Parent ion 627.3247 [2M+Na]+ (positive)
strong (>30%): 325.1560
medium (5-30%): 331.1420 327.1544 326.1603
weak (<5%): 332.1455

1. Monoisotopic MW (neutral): 302.1664
2. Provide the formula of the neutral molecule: C14H26N2O3S
3. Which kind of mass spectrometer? Bruker timsTOF Pro 2
4. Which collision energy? 40 eV
5. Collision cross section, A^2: 250.8
